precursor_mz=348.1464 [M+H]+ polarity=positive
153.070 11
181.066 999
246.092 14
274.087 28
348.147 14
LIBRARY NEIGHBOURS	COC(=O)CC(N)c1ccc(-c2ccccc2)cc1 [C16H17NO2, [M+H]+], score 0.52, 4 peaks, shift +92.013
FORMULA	C19H17N5O2
FRAGMENTS	181.066 C13H9O+
GROUPS	amide, benzene ring
SMILES	NC(=O)c1cn(C2CN(C(=O)c3ccccc3-c3ccccc3)C2)nn1
INSTRUMENT	Bruker timsTOF Pro 2
COLLISION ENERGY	20 eV
CCS	184.1
